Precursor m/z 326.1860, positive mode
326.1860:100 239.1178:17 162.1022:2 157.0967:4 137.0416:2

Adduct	[M+H]+
Formula	C19H23N3O2
Smiles	c12cc(OC)c(OC)cc1CCN(c1ncnc3c1CCCC3)C2
Instrument	Orbitrap ID-X
Collision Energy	NCE 20%
